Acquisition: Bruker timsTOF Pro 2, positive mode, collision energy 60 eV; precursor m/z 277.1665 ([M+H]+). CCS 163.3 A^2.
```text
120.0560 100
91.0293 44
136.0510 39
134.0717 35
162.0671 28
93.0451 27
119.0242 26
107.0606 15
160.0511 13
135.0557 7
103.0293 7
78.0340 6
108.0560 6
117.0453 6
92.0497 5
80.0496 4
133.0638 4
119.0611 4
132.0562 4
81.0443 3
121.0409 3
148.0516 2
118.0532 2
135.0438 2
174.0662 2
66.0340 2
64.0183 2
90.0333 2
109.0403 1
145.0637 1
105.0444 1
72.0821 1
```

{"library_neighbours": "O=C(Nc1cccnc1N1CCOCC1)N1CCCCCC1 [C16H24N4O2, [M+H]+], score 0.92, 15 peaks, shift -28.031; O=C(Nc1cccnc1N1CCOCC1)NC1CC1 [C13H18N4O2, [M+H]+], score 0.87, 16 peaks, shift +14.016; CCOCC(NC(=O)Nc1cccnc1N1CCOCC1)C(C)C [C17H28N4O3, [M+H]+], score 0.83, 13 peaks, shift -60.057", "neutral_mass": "276.1586", "formula": "C14H20N4O2", "fragments": "136.0510 C6H6N3O+, 120.0560 C6H6N3+, 91.0293 C5H3N2+", "smiles": "CC1CN(C(=O)Nc2cccnc2N2CCOCC2)C1"}
